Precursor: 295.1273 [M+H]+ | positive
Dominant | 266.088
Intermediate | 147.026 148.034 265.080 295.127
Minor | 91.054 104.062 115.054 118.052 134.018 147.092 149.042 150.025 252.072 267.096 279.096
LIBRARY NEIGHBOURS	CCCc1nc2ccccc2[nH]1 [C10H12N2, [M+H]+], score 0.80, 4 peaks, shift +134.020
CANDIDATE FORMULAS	C8H19N6O4P (-1.8 ppm), C9H19ClN6O3 (-2.4 ppm), C18H18N2S (+3.2 ppm), C10H14N8O3 (+3.9 ppm), C17H20ClFO (+4.6 ppm); 14 CHNOPSFCl formulas within 5 ppm
FORMULA	C18H18N2S
SMILES	CCCc1cc(-c2nc(-c3ccc(C)cc3)cs2)ccn1
NAME	Fatostatin
INSTRUMENT	Orbitrap ID-X
COLLISION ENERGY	NCE 60%
